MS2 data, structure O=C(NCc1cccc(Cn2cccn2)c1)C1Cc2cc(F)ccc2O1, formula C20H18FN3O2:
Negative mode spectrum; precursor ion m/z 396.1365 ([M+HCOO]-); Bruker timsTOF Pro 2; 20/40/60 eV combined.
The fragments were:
<135.024, 4> <137.040, 24> [C8H6FO-] <165.037, 5> [C9H6FO2-] <350.132, 100> [C20H17FN3O2-]
CCS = 194.5
